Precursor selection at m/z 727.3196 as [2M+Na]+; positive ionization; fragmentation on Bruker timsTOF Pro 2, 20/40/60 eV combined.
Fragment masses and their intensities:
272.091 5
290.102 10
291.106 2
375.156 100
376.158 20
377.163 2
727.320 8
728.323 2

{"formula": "C18H20N6O2", "smiles": "CC(C)NC(=O)OC1CN(c2cc(-c3ccccc3)nc3ncnn23)C1"}
